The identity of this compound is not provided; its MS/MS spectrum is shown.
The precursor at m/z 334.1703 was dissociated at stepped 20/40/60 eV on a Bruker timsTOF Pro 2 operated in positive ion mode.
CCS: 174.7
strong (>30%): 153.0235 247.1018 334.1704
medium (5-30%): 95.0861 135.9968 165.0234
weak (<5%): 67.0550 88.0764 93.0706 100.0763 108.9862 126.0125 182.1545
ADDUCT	[M+H]+
NEUTRAL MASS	333.1623
PRECURSOR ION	C16H24N5OS+
FRAGMENTS	247.1018 C12H15N4S+; 165.0234 C6H5N4S+; 153.0235 C5H5N4S+; 135.9968 C5H2N3S+; 95.0861 C7H11+
NEUTRAL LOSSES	C4H9NO (morpholine) to 247.1018
DIAGNOSTIC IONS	100.0763 = methylene-morpholinium
FORMULA	C16H23N5OS
RDBE	8
GROUPS	tertiary amine, morpholine, thiazole, pyrimidine
SMILES	c1nc(NCC2CCCCC2N2CCOCC2)c2ncsc2n1
